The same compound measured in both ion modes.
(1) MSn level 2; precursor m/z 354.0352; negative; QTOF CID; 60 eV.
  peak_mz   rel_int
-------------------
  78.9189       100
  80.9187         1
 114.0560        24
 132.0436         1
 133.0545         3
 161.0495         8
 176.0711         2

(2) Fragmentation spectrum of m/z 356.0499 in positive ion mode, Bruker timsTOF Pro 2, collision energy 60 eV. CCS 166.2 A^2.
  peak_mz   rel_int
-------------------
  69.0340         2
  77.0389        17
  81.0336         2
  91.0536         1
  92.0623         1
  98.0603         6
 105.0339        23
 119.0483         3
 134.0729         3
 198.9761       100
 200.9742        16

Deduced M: 355.0425 from 354.0352 as [M-H]-; 355.0426 from 356.0499 as [M+H]+.
{"formula": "C15H18BrNO4", "fragments": "from the [M-H]- precursor, 114.0560 C5H8NO2-; 78.9189 Br-", "smiles": "COc1ccc(CCC(=O)NCC2(C(=O)O)CC2)cc1Br"}
